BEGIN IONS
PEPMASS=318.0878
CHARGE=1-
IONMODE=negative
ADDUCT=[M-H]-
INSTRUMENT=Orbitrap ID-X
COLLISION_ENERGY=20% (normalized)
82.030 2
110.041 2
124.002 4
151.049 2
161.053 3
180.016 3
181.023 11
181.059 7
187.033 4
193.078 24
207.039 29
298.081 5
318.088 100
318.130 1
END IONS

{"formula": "C13H13F4N3O2", "groups": "amide; urea; benzene ring; trifluoromethyl; aryl fluoride", "smiles": "O=C(CN1CCN(c2ccc(F)cc2)C1=O)NCC(F)(F)F"}
